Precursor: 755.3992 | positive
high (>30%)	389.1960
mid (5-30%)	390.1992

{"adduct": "[2M+Na]+", "formula": "C21H26N4O2", "fragments": "389.1960 C21H26N4NaO2+", "instrument": "Bruker timsTOF Pro 2", "collision_energy": "40 eV", "ccs": "274.0"}
